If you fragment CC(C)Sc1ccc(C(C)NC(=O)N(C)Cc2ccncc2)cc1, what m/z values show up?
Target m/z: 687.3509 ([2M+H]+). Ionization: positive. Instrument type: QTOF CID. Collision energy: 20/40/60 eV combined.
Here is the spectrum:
121.0762 (4), 137.0419 (10), 166.0978 (18), 179.0897 (50), 344.1806 (100)
Ion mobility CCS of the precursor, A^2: 254.1
